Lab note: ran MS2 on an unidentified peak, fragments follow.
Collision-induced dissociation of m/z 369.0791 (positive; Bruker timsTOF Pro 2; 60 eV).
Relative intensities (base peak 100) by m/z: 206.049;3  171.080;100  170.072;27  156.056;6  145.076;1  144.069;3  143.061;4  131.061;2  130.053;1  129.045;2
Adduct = [M+H]+
Formula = C15H17ClN4O3S
Groups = amide, pyridine, pyrazole, aryl chloride
Smiles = c1(C)cc(C)nn1-c1ccc(Cl)c(C(=O)NC2CCS(=O)(=O)C2)n1
